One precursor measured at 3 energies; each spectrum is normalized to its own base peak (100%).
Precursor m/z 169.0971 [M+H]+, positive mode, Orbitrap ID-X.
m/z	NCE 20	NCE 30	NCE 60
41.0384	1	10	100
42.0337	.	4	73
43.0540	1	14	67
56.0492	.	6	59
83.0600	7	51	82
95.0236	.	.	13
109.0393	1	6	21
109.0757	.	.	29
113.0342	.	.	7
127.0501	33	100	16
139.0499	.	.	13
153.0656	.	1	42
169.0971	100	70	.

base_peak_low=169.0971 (C8H13N2O2+); base_peak_high=41.0384 (C3H5+)
{"fragments": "153.0656 C7H9N2O2+, 139.0499 C6H7N2O2+, 127.0501 C5H7N2O2+, 109.0757 C6H9N2+, 109.0393 C5H5N2O+, 95.0236 C4H3N2O+, 83.0600 C4H7N2+, 43.0540 C3H7+", "formula": "C8H12N2O2", "smiles": "CC(C)c1cc(C(=O)O)n(C)n1"}
